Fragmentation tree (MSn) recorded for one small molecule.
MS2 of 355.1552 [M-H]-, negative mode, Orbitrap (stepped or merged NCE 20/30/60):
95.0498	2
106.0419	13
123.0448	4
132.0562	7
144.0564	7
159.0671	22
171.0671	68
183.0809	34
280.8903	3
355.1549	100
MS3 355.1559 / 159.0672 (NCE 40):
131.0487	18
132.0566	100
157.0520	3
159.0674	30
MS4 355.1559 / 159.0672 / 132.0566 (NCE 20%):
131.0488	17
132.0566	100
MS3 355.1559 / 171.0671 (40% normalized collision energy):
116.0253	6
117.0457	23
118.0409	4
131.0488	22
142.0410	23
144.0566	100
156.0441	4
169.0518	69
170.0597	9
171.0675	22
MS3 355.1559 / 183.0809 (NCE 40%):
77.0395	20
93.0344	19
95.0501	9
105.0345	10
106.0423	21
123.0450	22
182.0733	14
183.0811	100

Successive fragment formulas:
C22H19N4O-, minus C14H12O gives C8H7N4-, minus CHN gives C7H6N3-
C22H19N4O-, minus C13H12O gives C9H7N4-
C22H19N4O-, minus C9H8N4 gives C13H11O-
{"formula": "C22H20N4O", "smiles": "Nc1ccc2ncnc(NCCc3ccc(Oc4ccccc4)cc3)c2c1"}
